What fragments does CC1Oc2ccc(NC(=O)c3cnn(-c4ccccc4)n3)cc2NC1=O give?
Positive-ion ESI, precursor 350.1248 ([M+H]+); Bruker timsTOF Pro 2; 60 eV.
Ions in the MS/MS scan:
117.0451   999 = C7H5N2+
172.0513   759 = C9H6N3O+
89.0386   629 = C7H5+
116.0500   549 = C8H6N+
77.0386   318 = C6H5+
90.0340   224 = C6H4N+
65.0389   70 = C5H5+
78.0337   55 = C5H4N+
Ion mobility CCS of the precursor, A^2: 189.7
